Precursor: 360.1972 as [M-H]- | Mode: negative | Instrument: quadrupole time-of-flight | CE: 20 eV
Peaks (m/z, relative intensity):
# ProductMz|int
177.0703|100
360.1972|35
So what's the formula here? C16H31N3O4S. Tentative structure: NS(=O)(=O)CC1CCN(C(=O)NCCOC2CCCCCC2)CC1.
